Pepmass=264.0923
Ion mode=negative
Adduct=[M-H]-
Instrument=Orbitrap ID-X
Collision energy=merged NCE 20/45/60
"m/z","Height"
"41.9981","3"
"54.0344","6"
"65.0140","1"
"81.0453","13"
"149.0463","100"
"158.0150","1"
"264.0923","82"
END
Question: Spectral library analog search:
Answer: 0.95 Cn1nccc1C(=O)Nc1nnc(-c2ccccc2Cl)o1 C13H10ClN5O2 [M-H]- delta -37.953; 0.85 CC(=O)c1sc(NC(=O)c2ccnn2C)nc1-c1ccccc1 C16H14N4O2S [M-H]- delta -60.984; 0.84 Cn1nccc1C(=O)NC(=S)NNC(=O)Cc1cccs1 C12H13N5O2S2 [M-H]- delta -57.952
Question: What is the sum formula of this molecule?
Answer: C11H15N5OS
Question: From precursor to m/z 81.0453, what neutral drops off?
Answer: C7H9N3OS
Question: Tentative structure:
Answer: CC(C)Cc1nnc(NC(=O)c2ccnn2C)s1
